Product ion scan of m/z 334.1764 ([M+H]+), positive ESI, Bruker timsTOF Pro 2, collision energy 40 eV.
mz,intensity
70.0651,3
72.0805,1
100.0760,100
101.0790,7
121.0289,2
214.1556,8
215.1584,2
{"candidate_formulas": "C9H25ClFN7O3 (-0.1 ppm), C17H23N3O4 (+0.8 ppm), C15H25F2N3OS (+1.5 ppm), C11H24N7O3P (+3.9 ppm), C15H22F3N3O2 (+8.1 ppm); 32 CHNOPSFCl formulas within 10 ppm", "formula": "C17H23N3O4", "precursor_ion": "C17H24N3O4+", "fragments": "214.1556 C10H20N3O2+, 100.0760 C5H10NO+", "groups": "amide; phenol; tertiary amine; benzene ring; piperazine; morpholine", "smiles": "O=C(CN1CCOCC1)N1CCN(C(=O)c2ccccc2O)CC1", "name": "1-[4-(2-hydroxybenzoyl)piperazin-1-yl]-2-(morpholin-4-yl)ethan-1-one"}
